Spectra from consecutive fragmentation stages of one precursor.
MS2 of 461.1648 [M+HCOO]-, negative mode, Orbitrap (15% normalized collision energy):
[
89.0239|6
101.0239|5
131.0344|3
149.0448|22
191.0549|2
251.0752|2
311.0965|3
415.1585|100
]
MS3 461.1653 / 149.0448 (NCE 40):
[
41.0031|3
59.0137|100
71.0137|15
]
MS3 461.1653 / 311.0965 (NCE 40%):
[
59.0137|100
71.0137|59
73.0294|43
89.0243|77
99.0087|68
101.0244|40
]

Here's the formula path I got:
C20H29O12-, minus C15H20O7 gives C5H9O5-
C20H29O12-, minus C9H10O2 gives C11H19O10-
formula: C19H28O10
class: Organooxygen compounds / Carbohydrates and carbohydrate conjugates
smiles: OCC1(O)COC(OCC2OC(OCCc3ccccc3)C(O)C(O)C2O)C1O
name: Icariside D1
